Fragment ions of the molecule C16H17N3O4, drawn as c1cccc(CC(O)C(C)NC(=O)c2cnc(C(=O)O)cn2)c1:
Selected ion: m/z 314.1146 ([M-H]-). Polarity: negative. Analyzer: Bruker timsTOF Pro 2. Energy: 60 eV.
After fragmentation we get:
strong (>30%): 122.036 95.025 91.055 79.030
medium (5-30%): 161.059 148.015 134.036 133.039 123.058 120.020 119.053
Ion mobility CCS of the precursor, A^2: 186.5
